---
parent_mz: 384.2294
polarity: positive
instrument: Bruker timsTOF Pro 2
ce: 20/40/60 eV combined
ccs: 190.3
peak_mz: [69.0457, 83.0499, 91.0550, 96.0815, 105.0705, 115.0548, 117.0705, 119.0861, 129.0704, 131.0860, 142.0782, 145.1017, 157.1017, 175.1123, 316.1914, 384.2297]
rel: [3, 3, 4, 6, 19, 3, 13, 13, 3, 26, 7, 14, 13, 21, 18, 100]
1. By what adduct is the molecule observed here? [M+H]+
2. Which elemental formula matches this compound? C22H29N3O3
3. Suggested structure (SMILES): Cc1ccccc1C1(C(=O)NC2CC(Cn3ccnc3)CC2O)CCOCC1
